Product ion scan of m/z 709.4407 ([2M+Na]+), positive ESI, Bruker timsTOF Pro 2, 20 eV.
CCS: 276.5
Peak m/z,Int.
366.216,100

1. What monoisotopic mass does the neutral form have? 343.2260
2. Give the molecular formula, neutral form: C20H29N3O2
3. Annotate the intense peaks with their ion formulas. 366.216 C20H29N3NaO2+
